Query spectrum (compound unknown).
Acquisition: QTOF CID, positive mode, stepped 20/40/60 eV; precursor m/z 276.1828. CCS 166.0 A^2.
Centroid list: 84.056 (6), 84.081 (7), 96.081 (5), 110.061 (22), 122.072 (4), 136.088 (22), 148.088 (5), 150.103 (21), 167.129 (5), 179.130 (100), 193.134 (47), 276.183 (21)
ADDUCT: [M+H]+
FORMULA: C14H21N5O
SMILES: Cc1nc(C2CCCCN2Cc2nc(C)c(C)o2)n[nH]1
